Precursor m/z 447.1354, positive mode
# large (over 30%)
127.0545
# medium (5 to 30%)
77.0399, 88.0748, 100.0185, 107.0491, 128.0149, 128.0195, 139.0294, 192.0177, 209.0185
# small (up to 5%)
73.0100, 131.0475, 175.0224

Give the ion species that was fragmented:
[M+Na]+
Deduce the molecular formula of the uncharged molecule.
C23H24N2O4S
Deduce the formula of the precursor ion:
C23H24N2NaO4S+
Note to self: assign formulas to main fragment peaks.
175.0224 C10H7OS+, 127.0545 C10H7+, 88.0748 C4H10NO+, 77.0399 C6H5+
List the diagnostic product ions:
77.0399 = phenyl
Which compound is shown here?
N-[1-(morpholin-4-yl)-1-oxo-3-phenylpropan-2-yl]naphthalene-2-sulfonamide
2D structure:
O=C(C(Cc1ccccc1)NS(=O)(=O)c1ccc2ccccc2c1)N1CCOCC1
MS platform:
Bruker timsTOF Pro 2
Energy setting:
60 eV
Collision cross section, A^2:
204.1
